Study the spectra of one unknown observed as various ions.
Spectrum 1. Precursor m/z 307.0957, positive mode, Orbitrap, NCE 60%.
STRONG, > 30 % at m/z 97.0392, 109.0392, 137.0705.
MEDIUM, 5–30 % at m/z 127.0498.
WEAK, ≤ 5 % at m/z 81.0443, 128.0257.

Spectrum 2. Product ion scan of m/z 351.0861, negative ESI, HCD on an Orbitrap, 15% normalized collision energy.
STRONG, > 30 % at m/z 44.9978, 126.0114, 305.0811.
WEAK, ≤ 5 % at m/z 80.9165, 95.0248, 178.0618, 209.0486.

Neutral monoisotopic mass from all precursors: 306.0884 from 307.0957 as [M+H]+; 306.0879 from 351.0861 as [M+HCOO]-.
Formula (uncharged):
C14H15ClN4O2
MS2 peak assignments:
from the [M+H]+ precursor, 137.0705 C7H9N2O+; 128.0257 C6H7ClN+; 109.0392 C5H5N2O+; 97.0392 C4H5N2O+; 81.0443 C4H5N2+
Resolved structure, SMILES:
O=C(NCCCn1ncccc1=O)Nc1ccc(Cl)cc1
